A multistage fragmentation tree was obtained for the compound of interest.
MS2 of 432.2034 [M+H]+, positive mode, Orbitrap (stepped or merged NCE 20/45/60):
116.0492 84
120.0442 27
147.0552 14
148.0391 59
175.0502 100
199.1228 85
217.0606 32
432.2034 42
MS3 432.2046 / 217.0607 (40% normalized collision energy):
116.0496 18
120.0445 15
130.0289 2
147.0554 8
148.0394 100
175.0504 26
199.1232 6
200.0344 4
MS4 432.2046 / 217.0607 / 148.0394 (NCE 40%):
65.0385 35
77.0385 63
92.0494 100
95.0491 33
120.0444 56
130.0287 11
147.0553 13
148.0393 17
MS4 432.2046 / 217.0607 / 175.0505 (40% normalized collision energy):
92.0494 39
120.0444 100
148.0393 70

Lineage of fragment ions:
C24H26N5O3+, minus C13H17N3 gives C11H9N2O3+, minus C3H3NO gives C8H6NO2+
C24H26N5O3+, minus C13H17N3 gives C11H9N2O3+, minus C2H2O gives C9H7N2O2+
Formula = C24H25N5O3
Smiles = N#Cc1ccc(CN2CCC(NC(=O)CC3NC(=O)c4ccccc4NC3=O)CC2)cc1
